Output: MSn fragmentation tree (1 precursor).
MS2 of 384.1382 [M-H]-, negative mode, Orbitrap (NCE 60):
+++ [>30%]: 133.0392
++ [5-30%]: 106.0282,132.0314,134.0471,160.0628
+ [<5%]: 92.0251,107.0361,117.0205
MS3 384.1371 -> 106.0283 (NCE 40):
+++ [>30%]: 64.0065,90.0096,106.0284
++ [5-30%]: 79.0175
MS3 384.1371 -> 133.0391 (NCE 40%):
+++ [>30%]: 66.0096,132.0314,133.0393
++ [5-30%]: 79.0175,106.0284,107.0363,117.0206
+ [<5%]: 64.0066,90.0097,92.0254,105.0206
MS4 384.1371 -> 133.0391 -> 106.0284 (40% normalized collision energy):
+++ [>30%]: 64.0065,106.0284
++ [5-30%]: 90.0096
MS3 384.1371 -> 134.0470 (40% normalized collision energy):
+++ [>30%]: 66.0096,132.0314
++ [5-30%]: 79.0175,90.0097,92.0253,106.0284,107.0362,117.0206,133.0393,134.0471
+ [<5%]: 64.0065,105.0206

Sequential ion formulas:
C21H15FN7- -(C16H12FN2)-> C5H3N5- -(CHN)-> C4H2N4-
C21H15FN7- -(C16H11FN2)-> C5H4N5-
Formula	C21H16FN7
Smiles	c1(NC(C)c2cc3ccc(F)cc3nc2-c2ccccn2)ncnc2nc[nH]c12
